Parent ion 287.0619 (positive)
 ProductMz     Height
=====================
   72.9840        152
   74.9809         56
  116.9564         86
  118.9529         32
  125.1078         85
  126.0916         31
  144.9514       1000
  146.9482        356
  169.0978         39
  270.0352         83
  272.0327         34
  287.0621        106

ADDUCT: [M+H]+
FORMULA: C12H15ClN2O2S
FRAGMENTS: 144.9514 C5H2ClOS+; 125.1078 C7H13N2+; 116.9564 C4H2ClS+
SMILES: NC(=O)CC1CCN(C(=O)c2ccc(Cl)s2)CC1
INSTRUMENT: Bruker timsTOF Pro 2
COLLISION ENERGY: 20/40/60 eV combined
CCS: 160.8
